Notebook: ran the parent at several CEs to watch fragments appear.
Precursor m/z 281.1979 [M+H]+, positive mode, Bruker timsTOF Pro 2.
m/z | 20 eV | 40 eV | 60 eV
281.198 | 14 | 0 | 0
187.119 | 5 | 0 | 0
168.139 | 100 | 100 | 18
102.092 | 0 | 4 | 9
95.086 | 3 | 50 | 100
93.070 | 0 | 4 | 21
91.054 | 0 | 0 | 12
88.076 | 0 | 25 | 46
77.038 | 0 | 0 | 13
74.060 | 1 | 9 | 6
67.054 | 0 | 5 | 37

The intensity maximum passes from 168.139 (C10H18NO+) at low energy to 95.086 (C7H11+) at high energy.
fragments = 168.139 C10H18NO+; 95.086 C7H11+; 93.070 C7H9+; 91.054 C7H7+; 88.076 C4H10NO+; 67.054 C5H7+
formula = C14H24N4O2
smiles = CN(C)c1noc(CN(CCO)C2CC3CCC2C3)n1
